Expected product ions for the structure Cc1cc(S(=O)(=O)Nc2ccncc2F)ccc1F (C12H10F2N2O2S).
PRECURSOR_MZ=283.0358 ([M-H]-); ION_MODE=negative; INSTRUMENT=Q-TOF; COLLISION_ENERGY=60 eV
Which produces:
30-100%	111.0366 [C5H4FN2-]
5-30%	65.0148 89.0142 [C5HN2-] 91.0302 [C5H3N2-] 110.0287 197.0519
0-5%	109.0205 [C5H2FN2-] 198.0586 199.0666
CCS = 157.9
